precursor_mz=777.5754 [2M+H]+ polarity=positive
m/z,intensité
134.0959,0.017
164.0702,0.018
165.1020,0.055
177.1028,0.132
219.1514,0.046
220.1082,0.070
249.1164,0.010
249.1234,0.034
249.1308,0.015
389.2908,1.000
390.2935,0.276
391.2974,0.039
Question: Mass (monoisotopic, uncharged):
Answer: 388.2838
Question: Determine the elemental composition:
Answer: C22H36N4O2
Question: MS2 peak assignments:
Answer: 389.2908 C22H37N4O2+, 220.1082 C11H14N3O2+, 177.1028 C10H13N2O+, 165.1020 C9H13N2O+
Question: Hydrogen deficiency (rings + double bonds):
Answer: 7
Question: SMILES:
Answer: CC1CCC(C(C)C)C(CNC(=O)NCc2ccc(N3CCOCC3)nc2)C1
Question: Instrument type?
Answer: Bruker timsTOF Pro 2
Question: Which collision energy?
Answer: 60 eV
Question: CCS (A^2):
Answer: 285.4
